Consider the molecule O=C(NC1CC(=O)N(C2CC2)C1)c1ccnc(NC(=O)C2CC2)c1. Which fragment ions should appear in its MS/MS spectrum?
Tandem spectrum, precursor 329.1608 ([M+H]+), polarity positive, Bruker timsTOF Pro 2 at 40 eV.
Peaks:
ms2 = [(68.050,78),(69.035,57),(79.055,22),(96.045,40),(96.082,962),(121.040,70),(124.076,999),(134.071,93),(138.067,343),(161.071,37),(162.068,46),(188.082,50),(189.067,89),(206.094,29),(261.135,24)]
CCS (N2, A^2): 191.3
